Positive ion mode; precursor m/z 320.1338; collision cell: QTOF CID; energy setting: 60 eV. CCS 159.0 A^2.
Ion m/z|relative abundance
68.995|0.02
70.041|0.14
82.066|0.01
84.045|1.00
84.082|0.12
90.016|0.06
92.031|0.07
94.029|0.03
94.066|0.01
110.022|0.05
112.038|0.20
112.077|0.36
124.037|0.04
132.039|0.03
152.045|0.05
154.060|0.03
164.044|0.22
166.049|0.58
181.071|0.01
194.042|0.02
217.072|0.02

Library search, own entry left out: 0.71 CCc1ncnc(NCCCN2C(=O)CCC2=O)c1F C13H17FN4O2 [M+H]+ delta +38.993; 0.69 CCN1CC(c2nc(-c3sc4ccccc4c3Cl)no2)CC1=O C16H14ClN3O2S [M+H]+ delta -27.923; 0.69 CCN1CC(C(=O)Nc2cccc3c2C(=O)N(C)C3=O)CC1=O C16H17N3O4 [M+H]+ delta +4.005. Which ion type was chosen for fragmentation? [M+H]+. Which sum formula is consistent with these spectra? C12H16F3N5O2. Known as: 1-ethyl-5-oxo-N-[3,3,3-trifluoro-2-(1H-1,2,4-triazol-1-yl)propyl]pyrrolidine-3-carboxamide. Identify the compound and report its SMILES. CCN1CC(C(=O)NCC(n2cncn2)C(F)(F)F)CC1=O.
